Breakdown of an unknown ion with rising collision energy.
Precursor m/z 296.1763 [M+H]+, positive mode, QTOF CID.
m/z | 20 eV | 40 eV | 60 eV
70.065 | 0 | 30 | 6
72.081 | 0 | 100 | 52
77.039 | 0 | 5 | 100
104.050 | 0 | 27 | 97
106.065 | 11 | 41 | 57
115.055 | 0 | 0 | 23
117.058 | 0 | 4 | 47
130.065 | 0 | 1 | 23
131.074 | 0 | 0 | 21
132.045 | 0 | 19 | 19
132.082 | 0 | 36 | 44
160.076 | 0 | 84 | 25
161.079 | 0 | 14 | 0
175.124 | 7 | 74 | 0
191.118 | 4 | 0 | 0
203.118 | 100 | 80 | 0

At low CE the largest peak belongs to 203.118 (C12H15N2O+); by high CE, 77.039 (C6H5+) is largest.
Write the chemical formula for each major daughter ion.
203.118 C12H15N2O+; 175.124 C11H15N2+; 160.076 C10H10NO+; 132.082 C9H10N+; 132.045 C8H6NO+; 131.074 C9H9N+; 130.065 C9H8N+; 117.058 C8H7N+
From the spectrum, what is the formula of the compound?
C18H21N3O
What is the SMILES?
CN(CCc1ccncc1)C1CCN(c2ccccc2)C1=O
